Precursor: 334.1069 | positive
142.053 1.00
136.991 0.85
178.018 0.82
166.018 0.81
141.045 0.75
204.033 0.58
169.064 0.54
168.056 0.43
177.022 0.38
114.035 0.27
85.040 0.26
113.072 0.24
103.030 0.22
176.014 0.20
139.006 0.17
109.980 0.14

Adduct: [M+H]+
Candidate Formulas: C12H19N3O6S (+0.5 ppm), C15H16ClN5O2 (+1.1 ppm), C10H16FN7O3S (-6.9 ppm), C10H18F3N3O4S (+7.8 ppm); 74 CHNOPSFCl formulas within 10 ppm
Formula: C15H16ClN5O2
Fragments: 204.033 C10H7ClN3+, 178.018 C8H5ClN3+, 177.022 C9H6ClN2+, 168.056 C10H6N3+, 166.018 C7H5ClN3+, 136.991 C6H2ClN2+, 113.072 C5H9N2O+, 85.040 C3H5N2O+
Rdbe: 10
Name: 5-chloro-6-[(3R,4R)-3-[(1-ethyl-1H-pyrazol-4-yl)oxy]-4-hydroxypyrrolidin-1-yl]pyridine-3-carbonitrile
Smiles: CCn1cc(OC2CN(c3ncc(C#N)cc3Cl)CC2O)cn1
Instrument: Bruker timsTOF Pro 2
Collision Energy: 60 eV
Ccs: 186.4
